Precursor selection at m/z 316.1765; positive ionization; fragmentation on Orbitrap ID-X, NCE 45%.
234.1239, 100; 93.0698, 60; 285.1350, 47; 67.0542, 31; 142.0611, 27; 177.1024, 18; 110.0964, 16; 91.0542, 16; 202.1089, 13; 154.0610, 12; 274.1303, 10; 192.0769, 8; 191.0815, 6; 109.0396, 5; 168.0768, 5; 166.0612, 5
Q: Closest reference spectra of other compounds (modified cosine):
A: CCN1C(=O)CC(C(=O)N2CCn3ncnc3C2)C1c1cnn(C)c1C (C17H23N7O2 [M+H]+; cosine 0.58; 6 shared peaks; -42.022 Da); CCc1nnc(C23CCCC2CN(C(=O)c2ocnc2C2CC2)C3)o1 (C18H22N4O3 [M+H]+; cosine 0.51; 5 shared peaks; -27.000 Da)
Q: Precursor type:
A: [M+H]+
Q: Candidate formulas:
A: C16H29NOS2 (+0.5 ppm), C16H21N5O2 (-1.0 ppm), C11H22ClN9 (+1.8 ppm), C11H21F4N5O (+3.2 ppm), C15H25NO6 (+3.3 ppm); 12 CHNOPSFCl formulas within 5 ppm
Q: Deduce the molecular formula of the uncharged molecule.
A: C16H21N5O2
Q: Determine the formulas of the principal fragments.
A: 285.1350 C15H17N4O2+, 234.1239 C12H16N3O2+, 142.0611 C5H8N3O2+, 93.0698 C7H9+, 67.0542 C5H7+
Q: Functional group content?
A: piperidine; pyrrolidine; pyrazole; pyrimidine
Q: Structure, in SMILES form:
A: Cc1cnn(C2CC3CCC(C2)N3c2cc(=O)n(C)c(=O)[nH]2)c1
